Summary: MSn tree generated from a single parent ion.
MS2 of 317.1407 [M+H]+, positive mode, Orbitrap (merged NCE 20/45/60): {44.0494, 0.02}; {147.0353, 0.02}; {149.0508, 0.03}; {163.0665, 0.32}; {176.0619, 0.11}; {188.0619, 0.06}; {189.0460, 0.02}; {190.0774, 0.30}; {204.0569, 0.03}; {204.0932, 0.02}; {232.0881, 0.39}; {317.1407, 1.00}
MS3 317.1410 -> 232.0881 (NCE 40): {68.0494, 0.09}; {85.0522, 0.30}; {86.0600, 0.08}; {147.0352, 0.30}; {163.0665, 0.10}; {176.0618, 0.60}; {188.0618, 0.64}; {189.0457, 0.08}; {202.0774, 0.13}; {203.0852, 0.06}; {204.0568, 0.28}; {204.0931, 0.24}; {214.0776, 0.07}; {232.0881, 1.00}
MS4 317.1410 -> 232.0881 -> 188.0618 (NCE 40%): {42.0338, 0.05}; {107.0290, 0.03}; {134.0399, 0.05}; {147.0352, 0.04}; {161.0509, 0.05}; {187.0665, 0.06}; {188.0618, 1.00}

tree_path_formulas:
C16H18FN4O2+ -(C4H7NO)-> C12H11FN3O+ -(C2H4O)-> C10H7FN3+
FORMULA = C16H17FN4O2
SMILES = O=C(NC1CC1)C1CN(c2ncnc3ccc(F)cc23)CCO1
